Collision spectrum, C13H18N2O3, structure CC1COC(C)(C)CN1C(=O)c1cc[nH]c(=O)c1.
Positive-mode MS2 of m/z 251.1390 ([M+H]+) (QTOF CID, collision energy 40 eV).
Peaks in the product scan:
78.0344 : 36 C5H4N+
94.0291 : 23 C5H4NO+
95.0374 : 30 C5H5NO+
96.0450 : 100 C5H6NO+
98.0609 : 18 C5H8NO+
100.1124 : 7 C6H14N+
106.0301 : 9 C6H4NO+
112.0393 : 8 C5H6NO2+
122.0244 : 30 C6H4NO2+
124.0399 : 28 C6H6NO2+
124.0761 : 7 C7H10NO+
128.1079 : 6 C7H14NO+
156.1027 : 5 C8H14NO2+
165.1028 : 10 C9H13N2O+
193.0983 : 8 C10H13N2O2+
251.1398 : 49 C13H19N2O3+
Ion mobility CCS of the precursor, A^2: 162.6
